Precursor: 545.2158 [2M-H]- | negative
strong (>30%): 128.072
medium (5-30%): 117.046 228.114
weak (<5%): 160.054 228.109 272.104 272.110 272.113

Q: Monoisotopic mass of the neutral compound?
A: 273.1113
Q: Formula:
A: C14H15N3O3
Q: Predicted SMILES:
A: C(=O)(c1c[nH]c2ncccc12)N1CCCC(C(=O)O)C1
Q: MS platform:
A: Bruker timsTOF Pro 2
Q: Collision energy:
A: 60 eV
Q: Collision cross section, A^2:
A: 230.1
